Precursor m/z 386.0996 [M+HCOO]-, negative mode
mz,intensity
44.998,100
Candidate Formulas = C15H17F2N3O2S (+1.3 ppm), C12H15F4N3O4 (+4.5 ppm), C16H20ClNO5 (-4.7 ppm); 38 CHNOPSFCl formulas within 5 ppm
Formula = C15H17F2N3O2S
Precursor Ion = C16H18F2N3O4S-
Smiles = CN(CC1(C)COC1)C(=O)Nc1cccc2nc(C(F)F)sc12
Instrument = Orbitrap ID-X
Collision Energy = NCE 15%
